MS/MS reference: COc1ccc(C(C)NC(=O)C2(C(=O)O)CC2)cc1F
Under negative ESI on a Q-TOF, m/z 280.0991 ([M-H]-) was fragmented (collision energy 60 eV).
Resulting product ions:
136.020, 100
152.052, 92
111.025, 25
138.036, 18
110.016, 12
206.062, 6
116.014, 5
90.010, 2
